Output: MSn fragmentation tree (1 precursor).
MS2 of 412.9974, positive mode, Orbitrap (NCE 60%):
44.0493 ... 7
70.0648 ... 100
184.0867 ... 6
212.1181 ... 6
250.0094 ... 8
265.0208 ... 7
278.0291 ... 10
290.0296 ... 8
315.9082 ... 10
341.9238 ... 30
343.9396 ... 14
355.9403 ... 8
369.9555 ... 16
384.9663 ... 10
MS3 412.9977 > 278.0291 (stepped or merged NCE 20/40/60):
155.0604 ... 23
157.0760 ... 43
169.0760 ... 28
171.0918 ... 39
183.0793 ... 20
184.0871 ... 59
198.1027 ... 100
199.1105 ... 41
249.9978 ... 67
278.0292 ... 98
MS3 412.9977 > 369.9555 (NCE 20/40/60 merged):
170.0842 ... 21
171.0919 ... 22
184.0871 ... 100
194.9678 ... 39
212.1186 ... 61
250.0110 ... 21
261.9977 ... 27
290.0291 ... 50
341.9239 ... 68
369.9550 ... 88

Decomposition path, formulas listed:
C15H19Br2N4+ -(C3H6BrN)-> C12H13BrN3+
C15H19Br2N4+ -(C2H5N)-> C13H14Br2N3+
ADDUCT: [M+H]+
FORMULA: C15H18Br2N4
SMILES: Cc1c(Br)c(Br)c2c3c1nc(N1CCNCC1)n3CCC2
